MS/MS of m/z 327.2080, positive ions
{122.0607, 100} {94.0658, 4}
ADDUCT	[M+H]+
FORMULA	C20H26N2O2
NAME	[3-benzyl-1-(1,5-dimethyl-1H-pyrrole-2-carbonyl)piperidin-3-yl]methanol
SMILES	Cc1ccc(C(=O)N2CCCC(CO)(Cc3ccccc3)C2)n1C
INSTRUMENT	Bruker timsTOF Pro 2
COLLISION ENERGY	40 eV
